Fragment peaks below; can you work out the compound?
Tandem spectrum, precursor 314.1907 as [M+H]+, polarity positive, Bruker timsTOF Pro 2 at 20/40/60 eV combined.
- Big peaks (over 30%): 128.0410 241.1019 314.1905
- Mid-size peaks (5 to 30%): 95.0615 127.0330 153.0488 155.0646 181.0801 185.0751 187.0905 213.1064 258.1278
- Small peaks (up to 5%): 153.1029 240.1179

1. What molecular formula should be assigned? C15H27N3O2S
2. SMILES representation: COCCn1c(SC(C)C(=O)NC(C)(C)C)nc(C)c1C
